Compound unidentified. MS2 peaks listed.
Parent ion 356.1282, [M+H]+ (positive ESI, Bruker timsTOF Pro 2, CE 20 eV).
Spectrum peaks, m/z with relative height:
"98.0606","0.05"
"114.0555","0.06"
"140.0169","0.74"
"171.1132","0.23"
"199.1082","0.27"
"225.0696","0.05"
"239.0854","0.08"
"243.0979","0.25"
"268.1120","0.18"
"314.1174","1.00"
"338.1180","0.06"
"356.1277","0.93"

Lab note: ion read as [M+H]+, so M = 356.1282 - 1.0073 = 355.1209 Da.
There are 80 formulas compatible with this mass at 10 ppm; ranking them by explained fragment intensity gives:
C15H21N3O5S +2.1 ppm, 100%
C10H22ClN7O3S +4.5 ppm, 94%
C13H23F2N3O2S2 +2.7 ppm, 90%
C14H27FNO2PS2 +1.2 ppm, 82%
Taking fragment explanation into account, C15H21N3O5S ranks highest (+2.1 ppm; RDBE 7).
Annotated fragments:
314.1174 C13H20N3O4S+, loss of ketene (C2H2O)
268.1120 C12H18N3O2S+, loss of C3H4O3
243.0979 C10H15N2O5+, loss of C5H7NS
239.0854 C11H15N2O2S+, loss of C4H7NO3
199.1082 C9H15N2O3+, loss of C6H7NO2S
171.1132 C8H15N2O2+, loss of C7H7NO3S
140.0169 C6H6NOS+, loss of C9H16N2O4
Proposed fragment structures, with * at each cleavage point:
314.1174 *N(CC(=O)O)CC1CN(C(=O)c2sc(C)nc2C)CCO1
268.1120 *CN(*)CC1CN(C(=O)c2sc(C)nc2C)CCO1
243.0979 *C(=O)N1CCOC(CN(CC(=O)O)C(C)=O)C1
239.0854 *CC1CN(C(=O)c2sc(C)nc2C)CCO1
All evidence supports C15H21N3O5S with the connectivity CC(=O)N(CC(=O)O)CC1CN(C(=O)c2sc(C)nc2C)CCO1.
No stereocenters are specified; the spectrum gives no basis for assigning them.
